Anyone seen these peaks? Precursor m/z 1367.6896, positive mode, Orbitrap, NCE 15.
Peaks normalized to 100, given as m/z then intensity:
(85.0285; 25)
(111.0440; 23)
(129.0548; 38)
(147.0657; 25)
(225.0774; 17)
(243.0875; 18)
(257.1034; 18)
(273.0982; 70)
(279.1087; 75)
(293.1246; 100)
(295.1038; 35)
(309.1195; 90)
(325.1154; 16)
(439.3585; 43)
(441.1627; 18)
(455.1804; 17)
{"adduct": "[M+H]+", "formula": "C65H106O30", "class": "Lipids and lipid-like molecules / Prenol lipids", "smiles": "CC1OC(OC2C(CO)OC(OCC3OC(OC(=O)C45CCC(C)(C)CC4C4=CCC6C7(C)CCC(OC8OCC(O)C(O)C8OC8OC(CO)C(O)C(O)C8OC8OC(C)C(O)C(O)C8O)C(C)(C)C7CCC6(C)C4(C)CC5)C(O)C(O)C3O)C(O)C2O)C(O)C(O)C1O", "name": "Raddeanoside R8"}
